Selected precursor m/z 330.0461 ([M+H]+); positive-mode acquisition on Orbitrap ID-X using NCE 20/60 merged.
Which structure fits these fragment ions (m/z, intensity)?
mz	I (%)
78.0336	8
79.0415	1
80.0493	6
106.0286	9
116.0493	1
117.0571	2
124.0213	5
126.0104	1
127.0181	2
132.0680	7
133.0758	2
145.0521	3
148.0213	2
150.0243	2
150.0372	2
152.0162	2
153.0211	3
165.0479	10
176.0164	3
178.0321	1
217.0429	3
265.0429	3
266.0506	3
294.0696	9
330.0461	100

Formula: C16H12ClN3OS
Smiles: Cc1nc(Nc2ccc(Cl)cc2)sc1C(=O)c1ccncc1
